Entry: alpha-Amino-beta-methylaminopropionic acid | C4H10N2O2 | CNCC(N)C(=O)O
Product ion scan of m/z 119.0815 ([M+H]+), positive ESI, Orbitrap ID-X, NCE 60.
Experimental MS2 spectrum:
strong (>30%): 44.049
medium (5-30%): 42.034 56.049 58.028
weak (<5%): 76.039 88.039
